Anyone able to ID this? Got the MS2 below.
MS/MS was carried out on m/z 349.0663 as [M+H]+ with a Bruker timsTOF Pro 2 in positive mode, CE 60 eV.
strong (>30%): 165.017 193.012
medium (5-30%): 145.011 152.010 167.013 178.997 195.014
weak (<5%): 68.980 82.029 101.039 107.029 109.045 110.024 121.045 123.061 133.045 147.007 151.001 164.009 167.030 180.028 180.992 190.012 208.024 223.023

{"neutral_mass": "348.0580", "fragments": "193.012 C10H6FOS+; 178.997 C9H4FOS+; 165.017 C9H6FS+", "formula": "C16H13FN2O4S", "rdbe": "11", "smiles": "COC(=O)c1sc2cccc(F)c2c1CNC(=O)Cc1ccon1"}
